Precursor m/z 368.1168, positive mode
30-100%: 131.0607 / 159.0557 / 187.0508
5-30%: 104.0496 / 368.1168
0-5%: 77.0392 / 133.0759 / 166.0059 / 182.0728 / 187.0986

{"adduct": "[M+H]+", "candidate_formulas": "C17H19ClFN3O3 (-1.0 ppm), C20H18ClN3O2 (+2.1 ppm), C10H19ClFN9OS (-2.9 ppm), C17H22ClN3O2S (-7.1 ppm); 107 CHNOPSFCl formulas within 10 ppm", "formula": "C20H18ClN3O2", "smiles": "O=C(Cn1c(=O)cnc2ccccc21)N1CCCCc2cc(Cl)ccc21", "instrument": "Bruker timsTOF Pro 2", "collision_energy": "20/40/60 eV combined", "ccs": "178.9"}
